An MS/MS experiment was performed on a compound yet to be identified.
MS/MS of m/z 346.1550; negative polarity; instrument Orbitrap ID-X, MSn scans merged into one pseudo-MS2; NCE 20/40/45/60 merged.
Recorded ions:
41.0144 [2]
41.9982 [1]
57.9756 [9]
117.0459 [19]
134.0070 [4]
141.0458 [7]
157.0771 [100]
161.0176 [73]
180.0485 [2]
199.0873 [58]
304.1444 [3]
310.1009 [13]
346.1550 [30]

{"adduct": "[M-H]-", "formula": "C21H21N3O2", "smiles": "CC(=O)Nc1cc(C(=O)NC(C)c2ccccc2)c2ccc(C)nc2c1", "name": "7-ACETAMIDO-2-METHYL-N-(1-PHENYLETHYL)QUINOLINE-5-CARBOXAMIDE"}
